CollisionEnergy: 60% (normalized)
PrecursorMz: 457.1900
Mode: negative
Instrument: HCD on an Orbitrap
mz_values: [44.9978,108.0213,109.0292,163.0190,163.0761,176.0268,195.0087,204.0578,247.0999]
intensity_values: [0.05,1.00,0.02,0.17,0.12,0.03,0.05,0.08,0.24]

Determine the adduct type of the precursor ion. [M+HCOO]-
Monoisotopic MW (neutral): 412.1918
Formula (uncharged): C24H29ClN2O2
Class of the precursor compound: Organoheterocyclic compounds > Indoles and derivatives > Indoles
SMILES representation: CC(C)(Cc1c[nH]c2ccc(Cl)cc12)NCCOc1ccccc1OCC1CC1
